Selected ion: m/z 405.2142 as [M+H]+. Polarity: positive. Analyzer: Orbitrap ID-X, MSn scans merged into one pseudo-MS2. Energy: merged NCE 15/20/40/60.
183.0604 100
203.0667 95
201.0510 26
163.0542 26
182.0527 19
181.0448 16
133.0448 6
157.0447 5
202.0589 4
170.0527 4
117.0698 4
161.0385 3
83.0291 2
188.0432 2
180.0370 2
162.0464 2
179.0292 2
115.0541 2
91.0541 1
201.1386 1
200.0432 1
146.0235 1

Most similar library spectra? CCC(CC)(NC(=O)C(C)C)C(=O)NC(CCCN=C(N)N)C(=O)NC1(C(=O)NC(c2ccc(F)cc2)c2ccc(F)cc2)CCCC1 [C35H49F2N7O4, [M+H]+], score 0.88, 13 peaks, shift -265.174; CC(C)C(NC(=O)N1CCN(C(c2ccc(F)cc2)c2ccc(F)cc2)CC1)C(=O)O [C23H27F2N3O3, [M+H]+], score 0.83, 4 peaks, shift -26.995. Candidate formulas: C13H34ClN6O4P (+0.4 ppm), C26H26F2N2 (+1.3 ppm), C20H28N4O5 (+2.4 ppm), C16H33FO10 (+2.8 ppm), C18H25FN8O2 (-3.8 ppm); 44 CHNOPSFCl formulas within 5 ppm. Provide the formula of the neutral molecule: C26H26F2N2. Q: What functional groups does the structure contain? tertiary amine, benzene ring, piperazine, aryl fluoride. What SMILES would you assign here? Fc1ccc(C(c2ccc(F)cc2)N2CCN(CC=Cc3ccccc3)CC2)cc1. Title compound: flunarizine.
